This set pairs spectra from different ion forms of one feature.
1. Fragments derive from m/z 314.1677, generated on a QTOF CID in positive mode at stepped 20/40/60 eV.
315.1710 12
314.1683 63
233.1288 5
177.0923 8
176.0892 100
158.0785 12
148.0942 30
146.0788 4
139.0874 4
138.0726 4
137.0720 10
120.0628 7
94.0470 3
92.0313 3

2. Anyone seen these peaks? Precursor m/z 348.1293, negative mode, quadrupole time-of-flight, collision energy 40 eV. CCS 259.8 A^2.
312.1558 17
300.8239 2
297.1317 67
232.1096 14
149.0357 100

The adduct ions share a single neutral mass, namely 313.1604 from 314.1677 as [M+H]+, 313.1599 from 348.1293 as [M+Cl]-.
1. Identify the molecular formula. C15H21F2N3O2
2. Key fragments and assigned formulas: from the [M+Cl]- precursor, 312.1558 C15H20F2N3O2-; 297.1317 C14H17F2N3O2-; 232.1096 C12H14N3O2-; 149.0357 C7H5N2O2-
3. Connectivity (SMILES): COc1ccc(NC(=O)C2CCN(CC(F)F)CC2)c(C)n1
4. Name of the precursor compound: 1-(2,2-difluoroethyl)-N-(6-methoxy-2-methylpyridin-3-yl)piperidine-4-carboxamide
